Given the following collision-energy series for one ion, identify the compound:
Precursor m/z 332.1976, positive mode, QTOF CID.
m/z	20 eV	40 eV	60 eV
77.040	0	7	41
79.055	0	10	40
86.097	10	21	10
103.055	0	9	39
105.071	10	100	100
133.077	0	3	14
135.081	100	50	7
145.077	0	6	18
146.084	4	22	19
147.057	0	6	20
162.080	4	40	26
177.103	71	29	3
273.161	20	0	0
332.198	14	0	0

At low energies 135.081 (C9H11O+) dominates the spectrum; 105.071 (C8H9+) does so at high energies.
adduct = [M+H]+
formula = C18H25N3O3
smiles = COc1ccc(C)cc1Cc1noc(C(CC(C)C)NC(C)=O)n1
